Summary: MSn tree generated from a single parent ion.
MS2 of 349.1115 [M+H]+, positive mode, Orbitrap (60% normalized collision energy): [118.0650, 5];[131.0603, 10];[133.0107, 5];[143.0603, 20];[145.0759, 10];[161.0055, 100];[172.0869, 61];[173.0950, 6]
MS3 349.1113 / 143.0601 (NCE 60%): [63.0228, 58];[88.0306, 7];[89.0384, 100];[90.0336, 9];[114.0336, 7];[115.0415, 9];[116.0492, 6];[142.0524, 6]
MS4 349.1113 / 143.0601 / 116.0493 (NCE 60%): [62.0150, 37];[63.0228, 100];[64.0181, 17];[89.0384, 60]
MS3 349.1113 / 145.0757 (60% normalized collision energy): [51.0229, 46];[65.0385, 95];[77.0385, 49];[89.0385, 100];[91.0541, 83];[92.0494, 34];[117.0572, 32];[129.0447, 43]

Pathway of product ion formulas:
C19H17N4OS+, minus C10H10N2OS gives C9H7N2+, minus CHN gives C8H6N+
1. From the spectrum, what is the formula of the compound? C19H16N4OS
2. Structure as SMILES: Cn1cc(-c2ccc(CNC(=O)c3cc4ccccc4s3)cn2)cn1
